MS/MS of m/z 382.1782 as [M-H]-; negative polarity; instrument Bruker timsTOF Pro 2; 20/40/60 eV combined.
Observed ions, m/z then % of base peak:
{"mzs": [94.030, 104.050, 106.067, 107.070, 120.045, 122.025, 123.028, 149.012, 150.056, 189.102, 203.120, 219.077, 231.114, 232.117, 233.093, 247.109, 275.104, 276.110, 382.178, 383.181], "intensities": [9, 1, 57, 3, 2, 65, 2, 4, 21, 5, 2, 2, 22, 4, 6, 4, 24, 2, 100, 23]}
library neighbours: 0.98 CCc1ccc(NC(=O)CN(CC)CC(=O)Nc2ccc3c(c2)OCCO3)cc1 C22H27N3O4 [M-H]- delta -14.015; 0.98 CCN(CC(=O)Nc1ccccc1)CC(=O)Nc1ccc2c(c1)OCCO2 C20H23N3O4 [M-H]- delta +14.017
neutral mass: 383.1845
formula: C21H25N3O4
precursor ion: C21H24N3O4-
rdbe: 11
name: 2-({[(2,3-dihydro-1,4-benzodioxin-6-yl)carbamoyl]methyl}(ethyl)amino)-N-(4-methylphenyl)acetamide
smiles: c12cc(NC(=O)CN(CC)CC(=O)Nc3ccc(C)cc3)ccc1OCCO2
